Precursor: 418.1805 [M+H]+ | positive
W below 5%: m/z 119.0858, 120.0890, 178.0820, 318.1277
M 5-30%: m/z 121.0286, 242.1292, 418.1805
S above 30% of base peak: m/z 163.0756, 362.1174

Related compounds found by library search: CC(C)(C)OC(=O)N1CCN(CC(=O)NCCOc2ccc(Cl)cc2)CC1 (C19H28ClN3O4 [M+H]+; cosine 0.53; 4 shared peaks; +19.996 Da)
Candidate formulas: C21H27N3O4S (+2.4 ppm), C11H25F6N7OS (-3.2 ppm), C19H30ClFN3O2P (-3.8 ppm); 66 CHNOPSFCl formulas within 5 ppm
Chemical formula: C21H27N3O4S
Which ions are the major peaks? 362.1174 C17H20N3O4S+, 318.1277 C16H20N3O2S+, 163.0756 C10H11O2+, 121.0286 C7H5O2+
Deduced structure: CC(C)Oc1ccc(C(=O)Nc2nc3c(s2)CN(C(=O)OC(C)(C)C)CC3)cc1
What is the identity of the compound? autogramin-2
Which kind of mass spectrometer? Orbitrap ID-X
Which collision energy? NCE 20
